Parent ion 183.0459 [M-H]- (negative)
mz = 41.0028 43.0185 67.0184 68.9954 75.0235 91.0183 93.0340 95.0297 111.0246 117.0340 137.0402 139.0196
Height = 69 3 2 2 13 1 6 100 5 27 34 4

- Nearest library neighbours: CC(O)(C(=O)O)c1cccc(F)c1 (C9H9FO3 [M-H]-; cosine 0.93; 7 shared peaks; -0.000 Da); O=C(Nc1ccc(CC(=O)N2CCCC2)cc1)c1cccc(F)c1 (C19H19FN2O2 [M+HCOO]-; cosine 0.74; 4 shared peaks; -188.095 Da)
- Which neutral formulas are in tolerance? C7H11F3S (-1.0 ppm), C6H14Cl2N2 (-1.2 ppm), C9H9FO3 (-2.2 ppm), C4H10ClFN4O (+2.5 ppm); 6 CHNOPSFCl formulas within 5 ppm
- Proposed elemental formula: C9H9FO3
- Precursor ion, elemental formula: C9H8FO3-
- Resolved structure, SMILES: CC(O)(C(=O)O)c1ccc(F)cc1
- Instrument: Orbitrap ID-X
- Collision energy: NCE 60%
